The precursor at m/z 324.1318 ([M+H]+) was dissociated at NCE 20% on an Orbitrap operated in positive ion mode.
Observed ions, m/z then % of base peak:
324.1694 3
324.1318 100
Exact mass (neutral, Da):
323.1245
Which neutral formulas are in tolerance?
C16H16F3N3O (-0.1 ppm), C12H22ClN3O5 (-0.9 ppm), C13H23ClFN3OS (+3.4 ppm), C12H18N7O2P (-4.4 ppm); 21 CHNOPSFCl formulas within 5 ppm
Which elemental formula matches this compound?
C16H16F3N3O
